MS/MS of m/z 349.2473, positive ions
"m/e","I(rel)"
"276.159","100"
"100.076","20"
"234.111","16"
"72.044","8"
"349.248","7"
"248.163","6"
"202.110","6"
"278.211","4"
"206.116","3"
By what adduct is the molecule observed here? [M+H]+. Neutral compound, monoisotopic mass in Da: 348.2386. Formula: C16H28N8O. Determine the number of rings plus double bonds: 7. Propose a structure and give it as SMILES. CCN(CC)C(=O)CN(C#N)c1nc(NC(C)C)nc(NC(C)C)n1. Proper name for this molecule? 2-[[4,6-bis(isopropylamino)-1,3,5-triazin-2-yl](cyano)amino]-N,N-diethylacetamide. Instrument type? Orbitrap ID-X. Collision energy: NCE 30.
